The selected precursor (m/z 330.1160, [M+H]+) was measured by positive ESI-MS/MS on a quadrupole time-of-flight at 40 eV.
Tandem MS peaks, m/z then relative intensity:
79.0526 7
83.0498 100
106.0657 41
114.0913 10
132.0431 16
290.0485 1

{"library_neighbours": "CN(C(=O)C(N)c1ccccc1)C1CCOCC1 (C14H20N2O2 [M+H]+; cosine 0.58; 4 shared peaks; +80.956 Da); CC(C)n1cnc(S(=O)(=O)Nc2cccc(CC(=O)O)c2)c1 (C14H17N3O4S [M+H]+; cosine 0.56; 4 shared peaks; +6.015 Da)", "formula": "C18H19NO3S", "precursor_ion": "C18H20NO3S+", "smiles": "CC1CC1C(=O)Nc1ccccc1CS(=O)(=O)c1ccccc1", "name": "N-{2-[(benzenesulfonyl)methyl]phenyl}-2-methylcyclopropane-1-carboxamide"}
